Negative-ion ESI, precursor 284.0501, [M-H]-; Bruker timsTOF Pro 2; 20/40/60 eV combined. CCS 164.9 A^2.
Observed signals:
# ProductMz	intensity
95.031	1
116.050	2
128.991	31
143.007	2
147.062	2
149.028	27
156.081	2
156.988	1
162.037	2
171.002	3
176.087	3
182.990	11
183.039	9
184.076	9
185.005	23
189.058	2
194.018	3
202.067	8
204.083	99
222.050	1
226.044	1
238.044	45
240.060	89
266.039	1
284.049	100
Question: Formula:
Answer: C13H13ClFNO3
Question: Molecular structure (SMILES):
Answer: O=C(O)CN(CC1CC1)C(=O)c1ccc(F)c(Cl)c1
